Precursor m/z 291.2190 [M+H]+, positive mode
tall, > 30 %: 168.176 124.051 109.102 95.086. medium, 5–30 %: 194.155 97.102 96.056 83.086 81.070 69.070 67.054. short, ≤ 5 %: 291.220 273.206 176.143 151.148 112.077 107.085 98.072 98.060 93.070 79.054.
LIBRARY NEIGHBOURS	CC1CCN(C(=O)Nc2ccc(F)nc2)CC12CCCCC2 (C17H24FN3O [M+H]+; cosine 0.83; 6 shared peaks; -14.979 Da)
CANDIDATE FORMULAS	C13H27FN4O2 (-0.3 ppm), C14H31N2O2P (-2.0 ppm), C16H26N4O (+3.7 ppm), C13H30N4OS (-8.0 ppm); 8 CHNOPSFCl formulas within 10 ppm
FORMULA	C16H26N4O
GROUPS	urea; piperidine; pyrazole
SMILES	Cn1ccc(NC(=O)N2CCCC3(CCCCCC3)C2)n1
INSTRUMENT	Bruker timsTOF Pro 2
COLLISION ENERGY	40 eV
CCS	171.5
